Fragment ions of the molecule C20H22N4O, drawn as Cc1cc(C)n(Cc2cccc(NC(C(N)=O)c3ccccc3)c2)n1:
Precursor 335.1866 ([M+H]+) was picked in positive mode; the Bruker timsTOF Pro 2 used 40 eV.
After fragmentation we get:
m/z (Th) | abundance | annotation
:--- | :--- | :---
91.054 | 39 | C7H7+
106.065 | 55 | C7H8N+
193.089 | 40 | C14H11N+
194.097 | 425 | C14H12N+
195.105 | 999 | C14H13N+
CCS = 180.5
